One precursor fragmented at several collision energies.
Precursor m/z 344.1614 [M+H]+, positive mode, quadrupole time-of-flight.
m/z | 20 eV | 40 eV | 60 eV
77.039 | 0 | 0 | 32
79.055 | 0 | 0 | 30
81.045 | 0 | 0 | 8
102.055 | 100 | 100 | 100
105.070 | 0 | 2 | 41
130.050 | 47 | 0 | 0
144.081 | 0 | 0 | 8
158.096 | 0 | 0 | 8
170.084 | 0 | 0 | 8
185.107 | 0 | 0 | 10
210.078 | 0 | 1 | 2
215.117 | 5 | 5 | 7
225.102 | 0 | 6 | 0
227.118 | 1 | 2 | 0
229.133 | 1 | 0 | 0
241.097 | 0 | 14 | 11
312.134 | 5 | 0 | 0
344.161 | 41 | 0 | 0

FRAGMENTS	241.097 C14H13N2O2+; 185.107 C12H13N2+; 130.050 C5H8NO3+; 105.070 C8H9+; 102.055 C4H8NO2+; 79.055 C6H7+; 77.039 C6H5+
FORMULA	C18H21N3O4
SMILES	CN(CC(=O)Nc1cccnc1Oc1cccc(C)c1C)C(=O)OC
